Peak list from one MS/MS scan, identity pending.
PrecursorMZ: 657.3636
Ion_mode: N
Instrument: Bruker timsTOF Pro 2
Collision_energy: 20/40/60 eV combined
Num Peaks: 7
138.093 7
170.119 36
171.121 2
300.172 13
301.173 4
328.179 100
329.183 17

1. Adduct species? [2M-H]-
2. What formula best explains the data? C17H23N5O2
3. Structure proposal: COC1CCC(CC(=O)NCc2ccc(-c3nnn[nH]3)cc2)CC1
